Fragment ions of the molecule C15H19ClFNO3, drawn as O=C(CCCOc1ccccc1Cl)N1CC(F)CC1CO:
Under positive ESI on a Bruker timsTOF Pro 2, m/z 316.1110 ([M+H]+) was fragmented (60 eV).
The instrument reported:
77.0397 10
80.0501 13
82.0293 36 C4H4NO+
82.0658 63 C5H8N+
83.0499 6 C5H7O+
86.0610 3 C4H8NO+
91.0550 5 C4H8FO+
98.0608 12 C5H8NO+
99.0004 5
100.0766 4 C5H10NO+
102.0723 100 C5H9FN+
111.0004 17
113.0160 6
116.0625 3 C9H8+
120.0831 30 C5H11FNO+
124.0763 13
129.0113 4
141.0113 17
188.1093 8 C9H15FNO2+
